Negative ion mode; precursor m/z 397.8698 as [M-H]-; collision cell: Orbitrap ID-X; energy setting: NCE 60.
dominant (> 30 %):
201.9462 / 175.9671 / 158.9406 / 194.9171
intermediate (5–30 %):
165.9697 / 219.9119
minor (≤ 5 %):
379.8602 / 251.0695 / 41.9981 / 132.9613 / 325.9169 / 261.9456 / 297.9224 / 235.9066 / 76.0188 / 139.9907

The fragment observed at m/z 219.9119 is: C7HCl3NO-. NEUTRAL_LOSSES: H2O (water) to 379.8602. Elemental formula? C13H6Cl5NO3. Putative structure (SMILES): O=C(Nc1cc(Cl)cc(Cl)c1O)c1c(O)c(Cl)cc(Cl)c1Cl. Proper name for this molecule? Oxyclozanide.
